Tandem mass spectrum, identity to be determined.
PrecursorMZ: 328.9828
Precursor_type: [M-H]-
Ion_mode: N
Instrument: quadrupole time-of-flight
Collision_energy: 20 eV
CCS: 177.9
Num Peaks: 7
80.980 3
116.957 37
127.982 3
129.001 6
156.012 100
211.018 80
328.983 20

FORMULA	C12H11ClN2O3S2
SMILES	C(NC(=O)c1ccc(Cl)s1)c1nc(C(=O)OCC)cs1
